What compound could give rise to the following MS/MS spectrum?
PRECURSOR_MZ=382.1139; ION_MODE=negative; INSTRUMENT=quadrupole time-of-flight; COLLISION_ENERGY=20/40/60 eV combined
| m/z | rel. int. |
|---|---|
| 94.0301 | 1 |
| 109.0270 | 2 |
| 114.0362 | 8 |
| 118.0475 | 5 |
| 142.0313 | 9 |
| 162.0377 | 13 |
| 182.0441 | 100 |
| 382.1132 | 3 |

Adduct [M-H]- -> M = 382.1139 + 1.0073 = 383.1212 Da
Of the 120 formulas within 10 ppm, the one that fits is C16H16F3N5O3 (+1.7 ppm, RDBE 10).
My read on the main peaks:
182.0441 C6H7F3NO2-, loss of C10H8N4O
162.0377 C6H6F2NO2-, loss of C10H9FN4O
142.0313 C6H5FNO2-, loss of C10H10F2N4O
118.0475 C5H6F2N-, loss of C11H9FN4O3
For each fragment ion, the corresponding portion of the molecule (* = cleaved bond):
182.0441 *N1CC(C(=O)O)C(C(F)(F)F)C1
Confirmed: O=C(O)C1CN(C(=O)NCc2ncnn2-c2ccccc2)CC1C(F)(F)F (C16H16F3N5O3).
The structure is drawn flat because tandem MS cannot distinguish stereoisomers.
